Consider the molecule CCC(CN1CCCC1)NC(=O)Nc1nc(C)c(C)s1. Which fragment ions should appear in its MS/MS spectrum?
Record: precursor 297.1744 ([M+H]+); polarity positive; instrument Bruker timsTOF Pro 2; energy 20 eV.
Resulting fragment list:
* 126.128:5
* 129.048:26
* 143.155:12
* 155.028:6
* 169.134:100
* 226.104:2
* 297.175:10
Collision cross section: 173.2
